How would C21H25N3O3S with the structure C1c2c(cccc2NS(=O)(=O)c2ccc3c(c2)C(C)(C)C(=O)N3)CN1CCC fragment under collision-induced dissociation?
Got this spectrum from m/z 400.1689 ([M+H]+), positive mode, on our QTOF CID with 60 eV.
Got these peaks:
W (≤ 5 %)	117.0574 [C8H7N+],144.0811 [C10H10N+],147.0920 [C9H11N2+],176.1311 [C11H16N2+]
M (5–30 %)	91.0547 [C7H7+],106.0655 [C7H8N+],116.0497 [C8H6N+],118.0655 [C8H8N+],119.0732 [C8H9N+],132.0686 [C8H8N2+]
S (> 30 %)	133.0764 [C8H9N2+]
